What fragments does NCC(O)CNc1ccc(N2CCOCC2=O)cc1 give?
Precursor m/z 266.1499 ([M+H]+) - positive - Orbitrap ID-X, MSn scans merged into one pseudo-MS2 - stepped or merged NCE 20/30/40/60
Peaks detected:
m/z Height Ion
74.060 16.7 C3H8NO+
91.054 7.4 C7H7+
104.049 8.3 C7H6N+
120.081 9.2 C8H10N+
130.065 13.2 C9H8N+
147.092 12.3 C9H11N2+
193.097 6.8 C10H13N2O2+
205.097 100.0 C11H13N2O2+
219.113 20.8 C12H15N2O2+
231.113 30.1 C13H15N2O2+
249.123 11.3 C13H17N2O3+
266.150 55.0 C13H20N3O3+
